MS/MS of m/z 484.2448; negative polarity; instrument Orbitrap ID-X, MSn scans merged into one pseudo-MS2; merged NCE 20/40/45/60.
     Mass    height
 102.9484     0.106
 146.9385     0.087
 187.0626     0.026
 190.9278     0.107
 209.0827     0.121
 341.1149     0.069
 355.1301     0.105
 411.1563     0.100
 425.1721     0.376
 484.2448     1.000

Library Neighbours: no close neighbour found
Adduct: [M-H]-
Candidate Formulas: C22H39F3NO5P (+0.6 ppm), C27H31N7O2 (-3.8 ppm), C24H34F3N3O4 (+4.0 ppm), C20H39ClF2N5O2P (+4.7 ppm); 73 CHNOPSFCl formulas within 5 ppm
Formula: C27H31N7O2
Precursor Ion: C27H30N7O2-
Class: Benzenoids > Benzene and substituted derivatives > Anilides
Smiles: c1(Nc2nccc(-c3c[nH]c4ccccc34)n2)cc(NC(=O)C=C)c(N(C)CCN(C)C)cc1OC
